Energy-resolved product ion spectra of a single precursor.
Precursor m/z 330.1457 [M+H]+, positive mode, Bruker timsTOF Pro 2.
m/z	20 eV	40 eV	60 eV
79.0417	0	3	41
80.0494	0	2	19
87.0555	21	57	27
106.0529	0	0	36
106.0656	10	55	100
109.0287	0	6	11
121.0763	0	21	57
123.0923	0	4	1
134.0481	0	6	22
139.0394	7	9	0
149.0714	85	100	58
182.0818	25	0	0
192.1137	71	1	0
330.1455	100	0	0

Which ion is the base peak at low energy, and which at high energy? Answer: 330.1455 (C17H20N3O4+) and 106.0656 (C7H8N+), respectively.
Main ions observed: 192.1137 C10H14N3O+, 182.0818 C9H12NO3+, 149.0714 C8H9N2O+, 134.0481 C7H6N2O+, 121.0763 C7H9N2+, 109.0287 C6H5O2+, 106.0656 C7H8N+, 106.0529 C6H6N2+. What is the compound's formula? C17H19N3O4. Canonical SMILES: C(C)(NC(=O)NCCOc1ccc2c(c1)OCO2)c1cccnc1.
